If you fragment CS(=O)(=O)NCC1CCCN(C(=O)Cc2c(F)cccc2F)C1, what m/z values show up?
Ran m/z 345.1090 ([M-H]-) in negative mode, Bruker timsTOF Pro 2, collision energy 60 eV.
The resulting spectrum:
63.962(100) O2S-
64.970(18) HO2S-
78.972(35) HNO2S-
78.986(34) CH3O2S-
91.980(40) CH2NO2S-
93.996(44) CH4NO2S-
127.036(69) C7H5F2-
153.017(31) C8H3F2O-
176.063(15)
189.072(13) C12H10FO-
191.084(86)
191.089(50)
Collision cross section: 178.1
